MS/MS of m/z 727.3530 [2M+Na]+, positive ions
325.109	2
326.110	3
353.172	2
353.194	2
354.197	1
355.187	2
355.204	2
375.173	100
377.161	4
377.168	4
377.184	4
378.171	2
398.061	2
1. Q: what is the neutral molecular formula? C18H28N2O3S
2. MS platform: Bruker timsTOF Pro 2
3. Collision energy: 20 eV
4. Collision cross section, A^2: 262.6
